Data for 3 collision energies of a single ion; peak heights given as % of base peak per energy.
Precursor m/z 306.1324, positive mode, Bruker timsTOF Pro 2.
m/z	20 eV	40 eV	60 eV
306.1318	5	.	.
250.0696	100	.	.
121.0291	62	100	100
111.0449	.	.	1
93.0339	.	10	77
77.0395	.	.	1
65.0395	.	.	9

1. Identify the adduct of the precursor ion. [M+H]+
2. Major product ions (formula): 250.0696 C10H11F3NO3+; 93.0339 C6H5O+
3. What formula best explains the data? C14H18F3NO3
4. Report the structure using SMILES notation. CC(C)(C)Oc1ccc(C(=O)NCC(O)C(F)(F)F)cc1
